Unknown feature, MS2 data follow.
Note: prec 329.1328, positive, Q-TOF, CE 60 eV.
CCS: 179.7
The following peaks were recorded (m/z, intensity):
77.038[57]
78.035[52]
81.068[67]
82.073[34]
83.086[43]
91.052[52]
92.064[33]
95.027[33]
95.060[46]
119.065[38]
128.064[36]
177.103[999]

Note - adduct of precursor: [M+H]+
Neutral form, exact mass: 328.1259
What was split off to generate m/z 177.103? C3H3F3N4
Neutral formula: C13H15F3N6O
Groups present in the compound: amide, pyrazole, trifluoromethyl
Assigned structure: O=C(Nc1nnc(C(F)(F)F)[nH]1)c1cc(C2CCCCC2)n[nH]1
